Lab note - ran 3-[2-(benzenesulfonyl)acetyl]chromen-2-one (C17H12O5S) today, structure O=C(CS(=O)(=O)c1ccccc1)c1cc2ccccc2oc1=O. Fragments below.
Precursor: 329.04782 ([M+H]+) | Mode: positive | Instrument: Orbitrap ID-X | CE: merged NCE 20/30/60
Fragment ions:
BIG PEAKS, over 30% | 95.04882, 115.05400, 141.00011, 147.04369, 187.03883, 329.04726
MID-SIZE PEAKS, 5 to 30% | 103.05399, 131.04890, 159.04390, 171.04380, 191.03404
